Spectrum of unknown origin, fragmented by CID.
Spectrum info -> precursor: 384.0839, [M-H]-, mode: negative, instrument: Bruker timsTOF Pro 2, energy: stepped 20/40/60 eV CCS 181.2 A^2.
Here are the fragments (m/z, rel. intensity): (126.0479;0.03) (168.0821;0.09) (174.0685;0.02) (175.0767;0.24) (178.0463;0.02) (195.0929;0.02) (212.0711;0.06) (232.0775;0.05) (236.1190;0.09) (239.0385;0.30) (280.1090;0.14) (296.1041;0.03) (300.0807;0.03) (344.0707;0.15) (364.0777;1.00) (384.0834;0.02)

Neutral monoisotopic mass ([M-H]-): 384.0839 + 1.0073 = 385.0912 Da
Accurate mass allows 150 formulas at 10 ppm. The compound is C16H17F2N3O4S (+1.0 ppm, 9 rings plus double bonds).
Explaining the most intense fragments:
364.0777 C16H15FN3O4S-, loss of hydrogen fluoride (FH)
344.0707 C16H14N3O4S-, loss of F2H2
239.0385 C11H11O4S-, loss of C5H5F2N3
175.0767 C11H11O2-, loss of C5H5F2N3O2S
Substructure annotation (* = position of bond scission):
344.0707 *C(*)c1n[nH]c(C)c1NS(=O)(=O)c1cc(C(=O)O)cc2c1CCCC2
239.0385 *S(=O)(=O)c1cc(C(=O)O)cc2c1CCCC2
175.0767 *c1cc(C(=O)O)cc2c1CCCC2
Final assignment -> 4-{[3-(difluoromethyl)-5-methyl-1H-pyrazol-4-yl]sulfamoyl}-5,6,7,8-tetrahydronaphthalene-2-carboxylic acid, C16H17F2N3O4S, Cc1[nH]nc(C(F)F)c1NS(=O)(=O)c1cc(C(=O)O)cc2c1CCCC2
